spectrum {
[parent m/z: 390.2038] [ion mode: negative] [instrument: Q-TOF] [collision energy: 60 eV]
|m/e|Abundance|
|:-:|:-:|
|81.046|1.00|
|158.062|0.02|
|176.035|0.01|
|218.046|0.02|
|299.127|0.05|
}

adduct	[M+HCOO]-
candidate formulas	C19H27N3O3 (+1.0 ppm), C9H25F2N9O3 (+2.2 ppm), C13H29F2N3O5 (-5.6 ppm), C19H30ClF2N (+6.1 ppm); 26 CHNOPSFCl formulas within 10 ppm
formula	C19H27N3O3
precursor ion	C20H28N3O5-
groups	amide; methoxy; benzene ring; imidazole
smiles	COc1cc(C)c(C(C)NC(=O)CCCn2ccnc2C)cc1OC
